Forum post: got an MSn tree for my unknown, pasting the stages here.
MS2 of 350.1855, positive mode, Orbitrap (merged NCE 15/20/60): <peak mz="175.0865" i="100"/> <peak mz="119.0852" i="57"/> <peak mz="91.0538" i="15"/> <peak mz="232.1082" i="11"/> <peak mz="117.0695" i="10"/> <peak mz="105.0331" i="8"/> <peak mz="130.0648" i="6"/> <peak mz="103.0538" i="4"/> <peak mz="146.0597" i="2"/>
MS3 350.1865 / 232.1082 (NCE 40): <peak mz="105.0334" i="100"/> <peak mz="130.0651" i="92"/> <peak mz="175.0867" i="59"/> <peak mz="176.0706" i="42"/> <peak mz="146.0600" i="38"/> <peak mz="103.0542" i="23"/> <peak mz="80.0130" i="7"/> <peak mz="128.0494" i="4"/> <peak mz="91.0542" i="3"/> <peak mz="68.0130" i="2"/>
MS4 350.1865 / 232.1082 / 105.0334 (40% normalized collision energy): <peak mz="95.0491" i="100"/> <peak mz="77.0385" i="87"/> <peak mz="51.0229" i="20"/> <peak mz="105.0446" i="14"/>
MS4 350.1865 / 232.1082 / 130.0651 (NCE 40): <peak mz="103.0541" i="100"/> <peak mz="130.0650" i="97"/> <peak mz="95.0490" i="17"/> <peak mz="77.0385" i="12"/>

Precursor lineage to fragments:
C21H24N3O2+, minus C9H10 gives C12H14N3O2+, minus C3H6N2O2 gives C9H8N+
Adduct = [M+H]+
Formula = C21H23N3O2
Smiles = Cc1ccc(C(C)N(C)C(=O)NCc2cc(-c3ccccc3)on2)cc1
